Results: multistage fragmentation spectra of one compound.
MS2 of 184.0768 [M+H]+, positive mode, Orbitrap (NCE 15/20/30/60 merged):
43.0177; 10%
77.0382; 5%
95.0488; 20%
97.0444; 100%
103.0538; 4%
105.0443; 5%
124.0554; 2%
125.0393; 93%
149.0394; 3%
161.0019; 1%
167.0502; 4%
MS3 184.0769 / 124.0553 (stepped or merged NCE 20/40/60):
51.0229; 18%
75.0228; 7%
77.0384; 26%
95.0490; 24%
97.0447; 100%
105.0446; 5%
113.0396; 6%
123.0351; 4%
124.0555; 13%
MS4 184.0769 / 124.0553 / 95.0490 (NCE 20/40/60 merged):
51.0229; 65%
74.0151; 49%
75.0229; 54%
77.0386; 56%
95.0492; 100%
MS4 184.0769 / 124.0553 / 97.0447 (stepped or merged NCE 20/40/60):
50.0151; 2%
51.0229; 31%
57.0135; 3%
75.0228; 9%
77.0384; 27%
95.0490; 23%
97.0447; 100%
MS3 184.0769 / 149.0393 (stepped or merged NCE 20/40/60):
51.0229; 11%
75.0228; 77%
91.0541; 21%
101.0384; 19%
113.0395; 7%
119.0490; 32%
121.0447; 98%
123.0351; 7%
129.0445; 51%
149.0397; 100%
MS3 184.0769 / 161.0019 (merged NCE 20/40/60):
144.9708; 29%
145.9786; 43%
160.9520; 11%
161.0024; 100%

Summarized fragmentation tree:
C9H11FNO2+, minus C2H4O2 gives C7H7FN+, minus CHN gives C6H6F+
C9H11FNO2+, minus H5NO gives C9H6FO+
formula: C9H10FNO2
smiles: NC(CC(=O)O)c1cccc(F)c1
name: 3-amino-3-(3-fluorophenyl)propanoic acid
